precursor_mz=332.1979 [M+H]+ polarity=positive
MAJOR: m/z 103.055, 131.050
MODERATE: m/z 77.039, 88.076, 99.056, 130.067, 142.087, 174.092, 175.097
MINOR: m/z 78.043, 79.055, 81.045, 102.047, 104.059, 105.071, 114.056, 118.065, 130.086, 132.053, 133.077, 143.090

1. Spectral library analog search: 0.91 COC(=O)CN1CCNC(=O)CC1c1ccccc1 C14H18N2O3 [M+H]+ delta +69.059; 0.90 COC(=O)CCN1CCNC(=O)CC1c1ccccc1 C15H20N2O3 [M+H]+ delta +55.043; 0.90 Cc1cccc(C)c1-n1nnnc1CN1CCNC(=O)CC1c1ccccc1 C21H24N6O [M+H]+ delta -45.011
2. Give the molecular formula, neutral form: C18H25N3O3
3. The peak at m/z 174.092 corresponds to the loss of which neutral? C7H14N2O2
4. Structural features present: amide; lactam; tertiary amine; benzene ring; morpholine
5. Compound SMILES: O=C1CC(c2ccccc2)N(CCC(=O)N2CCOCC2)CCN1
6. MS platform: Bruker timsTOF Pro 2
7. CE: 60 eV
8. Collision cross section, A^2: 180.9
